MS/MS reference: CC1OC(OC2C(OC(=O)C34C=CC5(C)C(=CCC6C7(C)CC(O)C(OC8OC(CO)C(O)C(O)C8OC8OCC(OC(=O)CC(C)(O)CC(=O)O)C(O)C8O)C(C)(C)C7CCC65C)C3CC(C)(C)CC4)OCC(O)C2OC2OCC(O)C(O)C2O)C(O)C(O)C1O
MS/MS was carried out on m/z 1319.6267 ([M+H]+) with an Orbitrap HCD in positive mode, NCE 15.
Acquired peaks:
30-100%: 97.028,111.044,175.060,225.077,259.082,277.092,387.129,405.140.
